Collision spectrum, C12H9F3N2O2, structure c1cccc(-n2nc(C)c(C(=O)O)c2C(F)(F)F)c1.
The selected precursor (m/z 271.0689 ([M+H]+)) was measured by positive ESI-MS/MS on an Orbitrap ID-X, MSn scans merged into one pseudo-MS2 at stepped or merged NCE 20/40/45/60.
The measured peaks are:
-----
'51.0229','0.11'
'95.0490','0.32'
'166.0463','0.15'
'187.0479','0.13'
'187.0667','0.41'
'207.0729','0.27'
'231.0566','0.17'
'271.0687','1.00'
-----
